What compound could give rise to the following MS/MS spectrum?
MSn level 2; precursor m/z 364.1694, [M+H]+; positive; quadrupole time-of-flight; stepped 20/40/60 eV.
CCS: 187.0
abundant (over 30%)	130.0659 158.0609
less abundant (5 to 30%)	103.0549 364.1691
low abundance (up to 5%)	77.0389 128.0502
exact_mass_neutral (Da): 363.1617. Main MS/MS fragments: 158.0609 C10H8NO+; 130.0659 C9H8N+. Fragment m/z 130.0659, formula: C9H8N+. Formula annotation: C18H25N3O3S. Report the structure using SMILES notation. CCS(=O)(=O)N(C)C1CCN(C(=O)c2cccc3c2ccn3C)CC1.
